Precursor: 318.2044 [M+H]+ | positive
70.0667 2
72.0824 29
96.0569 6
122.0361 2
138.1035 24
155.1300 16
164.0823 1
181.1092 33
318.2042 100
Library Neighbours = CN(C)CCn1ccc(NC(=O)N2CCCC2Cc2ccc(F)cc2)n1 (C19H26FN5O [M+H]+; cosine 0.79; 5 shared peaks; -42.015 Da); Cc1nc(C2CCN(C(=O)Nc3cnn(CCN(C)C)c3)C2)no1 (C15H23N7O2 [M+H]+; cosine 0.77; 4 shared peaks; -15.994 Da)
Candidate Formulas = C12H24FN7O2 (-1.3 ppm), C15H23N7O (+2.3 ppm), C9H25F2N7O3 (-5.0 ppm); 16 CHNOPSFCl formulas within 10 ppm
Formula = C15H23N7O
Groups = tertiary amine; urea; pyrazole
Smiles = CC1CC1c1cc(NC(=O)Nc2ccn(CCN(C)C)n2)[nH]n1
Instrument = Bruker timsTOF Pro 2
Collision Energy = 20/40/60 eV combined
Ccs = 182.9
